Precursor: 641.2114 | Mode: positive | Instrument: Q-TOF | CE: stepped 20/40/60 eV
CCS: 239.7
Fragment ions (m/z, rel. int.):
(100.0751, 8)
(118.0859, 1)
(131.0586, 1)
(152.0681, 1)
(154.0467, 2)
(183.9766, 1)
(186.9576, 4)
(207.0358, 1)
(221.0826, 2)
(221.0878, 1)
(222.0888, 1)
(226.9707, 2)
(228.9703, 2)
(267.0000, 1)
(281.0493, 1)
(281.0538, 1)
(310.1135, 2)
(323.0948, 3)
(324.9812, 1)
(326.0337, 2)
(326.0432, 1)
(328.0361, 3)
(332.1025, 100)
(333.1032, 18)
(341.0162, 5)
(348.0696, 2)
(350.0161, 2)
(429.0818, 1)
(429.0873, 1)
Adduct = [2M+Na]+
Neutral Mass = 309.1113
Formula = C17H15N3O3
Precursor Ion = C34H30N6NaO6+
Groups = amide; aniline nitrogen; nitrile; benzene ring
Smiles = N#Cc1cccc(NCC(=O)Nc2ccc3c(c2)OCCO3)c1
